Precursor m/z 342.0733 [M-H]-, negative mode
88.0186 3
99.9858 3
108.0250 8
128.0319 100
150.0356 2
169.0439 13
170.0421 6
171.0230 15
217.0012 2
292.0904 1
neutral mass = 343.0802
candidate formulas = C14H15F2N3O3S (+1.0 ppm), C9H10F5N7O2 (-3.0 ppm), C19H12F3NO2 (-4.2 ppm), C10H15F2N3O8 (-6.3 ppm), C16H13F4NO3 (-7.5 ppm); 91 CHNOPSFCl formulas within 10 ppm
formula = C14H15F2N3O3S
fragments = 171.0230 C6H7N2O2S-, 169.0439 C7H9N2OS-, 128.0319 C6H4F2N-
smiles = C(C(=O)Nc1cc(F)ccc1F)S(=O)Cc1nc(C(C)C)no1
name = N-(2,5-difluorophenyl)-2-{[3-(propan-2-yl)-1,2,4-oxadiazol-5-yl]methanesulfinyl}acetamide
instrument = Bruker timsTOF Pro 2
collision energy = stepped 20/40/60 eV
ccs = 178.9
